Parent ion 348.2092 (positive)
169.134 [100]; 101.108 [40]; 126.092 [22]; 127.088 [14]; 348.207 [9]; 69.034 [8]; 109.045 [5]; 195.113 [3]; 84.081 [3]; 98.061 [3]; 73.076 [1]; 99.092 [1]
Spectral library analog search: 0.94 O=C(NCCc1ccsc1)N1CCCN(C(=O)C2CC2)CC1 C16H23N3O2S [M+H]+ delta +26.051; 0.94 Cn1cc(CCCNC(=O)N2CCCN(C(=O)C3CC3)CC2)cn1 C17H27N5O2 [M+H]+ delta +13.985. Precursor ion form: [M+H]+. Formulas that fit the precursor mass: C19H26FN3O2 (+2.9 ppm), C11H25N9O4 (-3.0 ppm), C9H24F3N9O2 (+4.1 ppm), C14H26F5N3O (+6.7 ppm), C18H34ClNOS (-8.8 ppm); 28 CHNOPSFCl formulas within 10 ppm. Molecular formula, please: C19H26FN3O2. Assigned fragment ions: 169.134 C9H17N2O+, 126.092 C7H12NO+, 101.108 C5H13N2+. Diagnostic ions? 109.045 = fluorobenzyl. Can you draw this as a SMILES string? CC(Cc1ccccc1F)NC(=O)N1CCCN(C(=O)C2CC2)CC1. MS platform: Bruker timsTOF Pro 2. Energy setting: 20/40/60 eV combined. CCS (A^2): 174.0.
